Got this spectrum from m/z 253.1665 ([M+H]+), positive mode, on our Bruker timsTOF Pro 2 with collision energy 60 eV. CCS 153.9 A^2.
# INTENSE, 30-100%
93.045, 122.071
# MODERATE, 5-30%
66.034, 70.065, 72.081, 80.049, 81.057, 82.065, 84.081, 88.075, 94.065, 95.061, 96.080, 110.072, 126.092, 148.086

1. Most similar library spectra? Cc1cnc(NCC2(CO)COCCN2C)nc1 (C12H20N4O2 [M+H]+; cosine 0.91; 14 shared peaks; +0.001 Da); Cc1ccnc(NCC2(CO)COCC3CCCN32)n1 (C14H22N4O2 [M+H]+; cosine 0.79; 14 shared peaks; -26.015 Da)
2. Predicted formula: C12H20N4O2
3. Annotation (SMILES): Cc1ccnc(NCC2(CO)COCCN2C)n1
